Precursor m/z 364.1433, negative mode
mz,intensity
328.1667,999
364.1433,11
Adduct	[M+Cl]-
Formula	C18H23N3O3
Fragments	328.1667 C18H22N3O3-
Groups	amide; tertiary amine; benzene ring; pyridine; morpholine
Smiles	O=C(NCCCCN1CCOCC1)c1cc(=O)c2ccccc2[nH]1
Instrument	Orbitrap ID-X
Collision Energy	NCE 15%
